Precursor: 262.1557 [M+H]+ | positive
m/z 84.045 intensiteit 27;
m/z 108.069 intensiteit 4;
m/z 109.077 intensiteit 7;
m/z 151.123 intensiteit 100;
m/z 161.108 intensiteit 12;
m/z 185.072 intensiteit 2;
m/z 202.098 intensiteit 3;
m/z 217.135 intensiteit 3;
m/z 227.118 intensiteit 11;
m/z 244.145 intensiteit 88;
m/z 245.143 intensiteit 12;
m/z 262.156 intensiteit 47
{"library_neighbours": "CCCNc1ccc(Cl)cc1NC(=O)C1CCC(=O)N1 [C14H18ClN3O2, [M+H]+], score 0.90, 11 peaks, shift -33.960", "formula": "C14H19N3O2", "name": "5-oxo-N-[2-(propylamino)phenyl]pyrrolidine-2-carboxamide", "smiles": "CCCNc1ccccc1NC(=O)C1CCC(=O)N1", "instrument": "Bruker timsTOF Pro 2", "collision_energy": "20 eV", "ccs": "164.8"}
